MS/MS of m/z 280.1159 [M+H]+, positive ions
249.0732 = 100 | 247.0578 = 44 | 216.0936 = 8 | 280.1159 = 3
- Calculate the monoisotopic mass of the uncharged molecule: 279.1082
- Possible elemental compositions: C12H16F3NO3 (+1.4 ppm), C18H17NS (+1.6 ppm), C10H18F5NS (+2.2 ppm), C9H18ClN5O3 (-4.3 ppm); 11 CHNOPSFCl formulas within 5 ppm
- What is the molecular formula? C18H17NS
- SMILES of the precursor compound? CNCc1ccccc1Sc1cccc2ccccc12
- Substance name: IFN alpha-IFNAR-IN-1
- Instrument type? Orbitrap ID-X
- Collision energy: 20% (normalized)
